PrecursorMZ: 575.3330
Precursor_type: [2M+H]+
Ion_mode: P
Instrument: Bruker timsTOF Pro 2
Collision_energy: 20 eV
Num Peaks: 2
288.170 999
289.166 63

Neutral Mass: 287.1634
Formula: C16H21N3O2
